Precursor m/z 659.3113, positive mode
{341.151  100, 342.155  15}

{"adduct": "[2M+Na]+", "neutral_mass": "318.1613", "formula": "C14H26N2O4S", "fragments": "341.151 C14H26N2NaO4S+", "instrument": "Bruker timsTOF Pro 2", "collision_energy": "40 eV", "ccs": "237.5"}
